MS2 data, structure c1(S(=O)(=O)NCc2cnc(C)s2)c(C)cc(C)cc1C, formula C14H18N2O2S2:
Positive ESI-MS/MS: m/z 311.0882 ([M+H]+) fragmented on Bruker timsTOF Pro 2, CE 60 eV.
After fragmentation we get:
- S (> 30 %): 99.014 [C4H5NS+] 127.033 [C5H7N2S+] 100.022 [C4H6NS+] 86.006 [C3H4NS+]
- M (5–30 %): 113.017 [C4H5N2S+] 91.055 119.086 [C9H11+] 113.030 [C5H7NS+] 112.022 [C5H6NS+]
- W (≤ 5 %): 69.045 70.996 117.070 [C9H9+] 77.040 [C6H5+] 103.054 [C8H7+] 72.003 104.062 [C8H8+]
Collision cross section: 174.2
